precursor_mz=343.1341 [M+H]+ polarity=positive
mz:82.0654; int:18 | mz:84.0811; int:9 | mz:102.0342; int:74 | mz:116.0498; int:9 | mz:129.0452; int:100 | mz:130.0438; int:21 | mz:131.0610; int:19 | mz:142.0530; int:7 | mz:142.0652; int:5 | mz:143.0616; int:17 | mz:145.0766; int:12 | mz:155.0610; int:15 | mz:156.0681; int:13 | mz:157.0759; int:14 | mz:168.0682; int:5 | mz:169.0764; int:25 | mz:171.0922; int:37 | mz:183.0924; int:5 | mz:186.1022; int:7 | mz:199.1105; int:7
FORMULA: C16H18N6OS
PRECURSOR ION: C16H19N6OS+
FRAGMENTS: 171.0922 C11H11N2+; 169.0764 C11H9N2+; 155.0610 C10H7N2+; 143.0616 C9H7N2+; 131.0610 C8H7N2+; 129.0452 C8H5N2+; 102.0342 C7H4N+; 82.0654 C5H8N+
GROUPS: amide, tertiary amine, aniline nitrogen, nitrile, benzene ring
SMILES: c1(C#N)ccc(N2CCCN(CC(=O)Nc3nncs3)CC2)cc1
NAME: 2-[4-(4-cyanophenyl)-1,4-diazepan-1-yl]-N-(1,3,4-thiadiazol-2-yl)acetamide
INSTRUMENT: Bruker timsTOF Pro 2
COLLISION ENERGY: 60 eV
CCS: 182.2
